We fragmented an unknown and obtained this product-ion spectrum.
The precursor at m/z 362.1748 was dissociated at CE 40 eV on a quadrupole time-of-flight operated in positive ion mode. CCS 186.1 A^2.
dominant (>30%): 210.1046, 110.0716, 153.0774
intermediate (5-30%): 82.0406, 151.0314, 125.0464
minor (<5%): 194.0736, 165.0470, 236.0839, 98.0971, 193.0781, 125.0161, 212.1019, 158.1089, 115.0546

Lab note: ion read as [M+H]+, so M = 362.1748 - 1.0073 = 361.1675 Da.
Formula: C18H24ClN5O, +1.6 ppm, RDBE 9 (one of 61 candidates at 10 ppm).
Which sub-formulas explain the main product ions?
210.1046 C12H17ClN+, loss of C6H8N4O
194.0736 C11H13ClN+, loss of C7H12N4O
153.0774 C6H9N4O+, loss of C12H16ClN
151.0314 C9H8Cl+, loss of C9H17N5O
125.0464 C4H5N4O+, loss of C14H20ClN
110.0716 C5H8N3+, loss of C13H17ClN2O
82.0406 C3H4N3+, loss of C15H21ClN2O
Possible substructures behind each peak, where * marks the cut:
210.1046 *N1CCC(C)(c2cccc(Cl)c2)CC1
194.0736 *N1CCC(*)(c2cccc(Cl)c2)CC1
153.0774 *C(=O)NCc1ncnn1CC
125.0464 *C(=O)NCc1ncnn1*
Formula C18H24ClN5O - structure O=C(NCc1ncnn1CC)N1CCC(C)(c2cccc(Cl)c2)CC1.
